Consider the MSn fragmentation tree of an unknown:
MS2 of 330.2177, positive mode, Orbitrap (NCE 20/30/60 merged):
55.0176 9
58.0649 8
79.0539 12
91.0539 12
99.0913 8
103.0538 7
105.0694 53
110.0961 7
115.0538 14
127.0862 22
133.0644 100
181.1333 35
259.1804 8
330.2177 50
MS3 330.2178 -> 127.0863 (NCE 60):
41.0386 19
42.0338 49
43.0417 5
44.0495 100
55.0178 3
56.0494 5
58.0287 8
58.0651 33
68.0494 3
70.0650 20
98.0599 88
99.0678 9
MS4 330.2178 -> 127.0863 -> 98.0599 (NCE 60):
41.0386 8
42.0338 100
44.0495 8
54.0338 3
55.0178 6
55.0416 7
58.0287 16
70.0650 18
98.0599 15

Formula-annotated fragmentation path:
C19H28N3O2+ -(C13H17NO)-> C6H11N2O+ -(CH3N)-> C5H8NO+
Q: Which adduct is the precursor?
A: [M+H]+
Q: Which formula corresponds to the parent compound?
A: C19H27N3O2
Q: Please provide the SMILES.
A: C(C)c1ccccc1C(=O)NC1CCN(C2CCN(C)C2=O)CC1
